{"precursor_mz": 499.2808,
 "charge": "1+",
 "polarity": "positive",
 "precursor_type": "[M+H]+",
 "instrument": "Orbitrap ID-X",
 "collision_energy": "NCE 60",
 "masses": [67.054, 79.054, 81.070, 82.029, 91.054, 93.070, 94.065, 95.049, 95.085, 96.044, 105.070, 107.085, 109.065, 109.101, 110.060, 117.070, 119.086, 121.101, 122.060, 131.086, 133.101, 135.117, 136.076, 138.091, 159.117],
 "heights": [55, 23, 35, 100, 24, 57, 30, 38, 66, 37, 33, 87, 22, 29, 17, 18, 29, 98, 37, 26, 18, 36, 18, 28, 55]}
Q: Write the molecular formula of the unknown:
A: C28H38N2O6
Q: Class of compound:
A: Phenylpropanoids and polyketides / Macrolides and analogues
Q: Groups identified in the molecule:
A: lactone
Q: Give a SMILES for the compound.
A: C(c1cnco1)C1OC(=O)C(C)=CC(C)CC(C)C(Cc2cnco2)OC(=O)C(C)=CC(C)CC1C
Q: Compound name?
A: FW-04-806
Q: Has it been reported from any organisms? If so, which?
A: Streptomyces conglobatus
